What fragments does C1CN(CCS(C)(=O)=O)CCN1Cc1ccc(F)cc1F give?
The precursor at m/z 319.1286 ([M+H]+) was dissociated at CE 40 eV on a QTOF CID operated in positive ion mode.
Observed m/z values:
127.0362,100
84.0701,8
113.1083,7
150.0600,4
225.1207,3
